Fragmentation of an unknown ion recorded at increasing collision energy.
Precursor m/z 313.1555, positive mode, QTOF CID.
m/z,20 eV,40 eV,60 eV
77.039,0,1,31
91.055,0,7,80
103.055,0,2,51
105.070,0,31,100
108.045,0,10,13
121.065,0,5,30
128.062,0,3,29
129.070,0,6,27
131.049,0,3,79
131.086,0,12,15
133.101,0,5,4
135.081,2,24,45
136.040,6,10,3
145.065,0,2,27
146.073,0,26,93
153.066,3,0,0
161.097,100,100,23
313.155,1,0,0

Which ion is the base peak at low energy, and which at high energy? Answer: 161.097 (C11H13O+) and 105.070 (C8H9+), respectively.
Which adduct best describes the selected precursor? [M+H]+
Neutral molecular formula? C18H20N2O3
2D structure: COc1ccc2c(c1)CCCN(C(=O)c1ncoc1C1CC1)C2
Which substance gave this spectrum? 2-(5-cyclopropyl-1,3-oxazole-4-carbonyl)-7-methoxy-2,3,4,5-tetrahydro-1H-2-benzazepine
